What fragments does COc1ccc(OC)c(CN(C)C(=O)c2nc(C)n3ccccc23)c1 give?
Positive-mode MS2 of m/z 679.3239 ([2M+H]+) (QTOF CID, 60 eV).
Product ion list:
77.039 3
121.066 19
123.082 10
151.077 100
159.058 2
CCS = 249.2
